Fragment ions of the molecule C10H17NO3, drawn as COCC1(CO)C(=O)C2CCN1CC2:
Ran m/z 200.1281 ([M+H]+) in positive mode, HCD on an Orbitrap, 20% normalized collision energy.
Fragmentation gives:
# STRONG, > 30 %
200.1283 [C10H18NO3+]
# MEDIUM, 5–30 %
170.1177 [C9H16NO2+] 138.0914 [C8H12NO+]
# WEAK, ≤ 5 %
182.1177 [C10H16NO2+] 168.1021 [C9H14NO2+]
